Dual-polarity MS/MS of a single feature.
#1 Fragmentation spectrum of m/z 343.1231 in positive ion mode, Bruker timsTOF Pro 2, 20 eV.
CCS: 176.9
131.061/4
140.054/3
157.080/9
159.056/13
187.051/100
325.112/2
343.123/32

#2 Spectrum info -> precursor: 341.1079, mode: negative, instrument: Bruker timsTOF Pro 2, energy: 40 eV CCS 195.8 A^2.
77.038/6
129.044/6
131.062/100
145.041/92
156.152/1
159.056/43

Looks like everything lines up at 342.1158 from 343.1231 as [M+H]+; 342.1152 from 341.1079 as [M-H]- neutral.
FORMULA: C17H18N4O2S
FRAGMENTS: from the [M+H]+ precursor, 187.051 C10H7N2O2+; 159.056 C9H7N2O+; 157.080 C7H13N2S+; 140.054 C7H10NS+; 131.061 C8H7N2+
SMILES: CC(C)c1csc(CNC(=O)Cn2c(=O)cnc3ccccc32)n1
